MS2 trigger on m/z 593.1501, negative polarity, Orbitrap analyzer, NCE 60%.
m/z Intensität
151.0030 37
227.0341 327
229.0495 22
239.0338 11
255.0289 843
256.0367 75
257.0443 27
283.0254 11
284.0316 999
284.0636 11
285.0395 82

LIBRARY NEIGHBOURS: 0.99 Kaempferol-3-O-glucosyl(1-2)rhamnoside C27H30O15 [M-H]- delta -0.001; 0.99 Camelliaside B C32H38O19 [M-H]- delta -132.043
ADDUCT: [M-H]-
FORMULA: C27H30O15
PRECURSOR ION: C27H29O15-
FRAGMENTS: 285.0395 C15H9O6-; 284.0316 C15H8O6-; 256.0367 C14H8O5-; 255.0289 C14H7O5-; 151.0030 C7H3O4-
RDBE: 13
NP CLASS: Shikimates and Phenylpropanoids; Flavonoids
GROUPS: phenol, alcohol, glycoside, benzene ring
SMILES: CC1OC(OC2C(Oc3c(-c4ccc(O)cc4)oc4cc(O)cc(O)c4c3=O)OC(CO)C(O)C2O)C(O)C(O)C1O
NAME: Kaempferol-3-glucorhamnoside
